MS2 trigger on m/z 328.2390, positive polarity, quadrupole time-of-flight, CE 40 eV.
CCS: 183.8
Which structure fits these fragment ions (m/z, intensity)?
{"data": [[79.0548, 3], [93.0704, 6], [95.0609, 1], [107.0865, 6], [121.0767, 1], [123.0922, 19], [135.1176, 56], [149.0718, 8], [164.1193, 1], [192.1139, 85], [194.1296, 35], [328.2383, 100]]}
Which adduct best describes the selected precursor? [M+H]+. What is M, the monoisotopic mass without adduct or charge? 327.2311. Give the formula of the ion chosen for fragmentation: C20H30N3O+. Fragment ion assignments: 194.1296 C10H16N3O+, 192.1139 C10H14N3O+, 149.0718 C8H9N2O+, 135.1176 C10H15+, 123.0922 C7H11N2+, 107.0865 C8H11+, 93.0704 C7H9+, 79.0548 C6H7+. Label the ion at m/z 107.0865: C8H11+. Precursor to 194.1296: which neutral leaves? C10H14. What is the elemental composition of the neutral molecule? C20H29N3O. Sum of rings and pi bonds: 8. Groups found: amide, pyrazole. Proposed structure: CCN(C(=O)c1c2c(nn1C)CCC2)C12CC3CC(CC(C3)C1)C2.
